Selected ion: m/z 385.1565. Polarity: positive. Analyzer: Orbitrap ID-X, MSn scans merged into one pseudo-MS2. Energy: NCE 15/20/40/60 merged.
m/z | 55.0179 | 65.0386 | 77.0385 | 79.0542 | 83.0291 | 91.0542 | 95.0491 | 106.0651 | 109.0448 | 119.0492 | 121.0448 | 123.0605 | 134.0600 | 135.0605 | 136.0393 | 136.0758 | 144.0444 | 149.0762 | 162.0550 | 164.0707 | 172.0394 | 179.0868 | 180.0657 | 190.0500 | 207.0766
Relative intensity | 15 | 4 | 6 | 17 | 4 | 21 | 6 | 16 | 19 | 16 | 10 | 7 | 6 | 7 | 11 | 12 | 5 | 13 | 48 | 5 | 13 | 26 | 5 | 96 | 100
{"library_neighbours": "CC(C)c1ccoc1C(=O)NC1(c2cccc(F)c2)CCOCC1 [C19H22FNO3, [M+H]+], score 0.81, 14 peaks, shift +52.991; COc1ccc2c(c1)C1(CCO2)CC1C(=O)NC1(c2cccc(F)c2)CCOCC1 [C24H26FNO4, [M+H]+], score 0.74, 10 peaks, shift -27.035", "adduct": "[M+H]+", "neutral_mass": "384.1485", "candidate_formulas": "C16H25ClN6OS (-1.8 ppm), C21H21FN2O4 (+1.8 ppm), C21H24N2O3S (-4.0 ppm); 55 CHNOPSFCl formulas within 5 ppm", "formula": "C21H21FN2O4", "precursor_ion": "C21H22FN2O4+", "fragments": "207.0766 C10H11N2O3+, 190.0500 C10H8NO3+, 162.0550 C9H8NO2+", "diagnostic_ions": "109.0448 = fluorobenzyl", "smiles": "CC1Oc2c(cccc2C(=O)NC2(c3ccc(F)cc3)CCOCC2)NC1=O"}
